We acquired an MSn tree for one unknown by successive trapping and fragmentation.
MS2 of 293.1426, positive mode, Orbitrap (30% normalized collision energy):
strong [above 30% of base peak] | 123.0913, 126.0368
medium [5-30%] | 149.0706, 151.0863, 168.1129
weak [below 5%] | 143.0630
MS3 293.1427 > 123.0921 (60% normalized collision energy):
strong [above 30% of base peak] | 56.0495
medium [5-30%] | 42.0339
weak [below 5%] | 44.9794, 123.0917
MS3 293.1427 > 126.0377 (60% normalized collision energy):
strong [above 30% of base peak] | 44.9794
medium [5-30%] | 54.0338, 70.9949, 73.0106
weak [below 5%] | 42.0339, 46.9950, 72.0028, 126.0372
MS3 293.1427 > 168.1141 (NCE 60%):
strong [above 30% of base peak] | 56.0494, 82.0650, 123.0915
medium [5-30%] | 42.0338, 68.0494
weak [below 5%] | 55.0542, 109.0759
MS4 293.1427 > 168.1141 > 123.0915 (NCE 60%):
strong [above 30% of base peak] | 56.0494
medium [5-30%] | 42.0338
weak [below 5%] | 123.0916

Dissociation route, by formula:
C14H21N4OS+ -(C7H10N2OS)-> C7H11N2+
C14H21N4OS+ -(C8H13N3O)-> C6H8NS+
C14H21N4OS+ -(C6H7NS)-> C8H14N3O+ -(CH3NO)-> C7H11N2+
{"adduct": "[M+H]+", "formula": "C14H20N4OS", "smiles": "Cc1csc(C(C)NC(=O)Cc2c(C)nn(C)c2C)n1"}
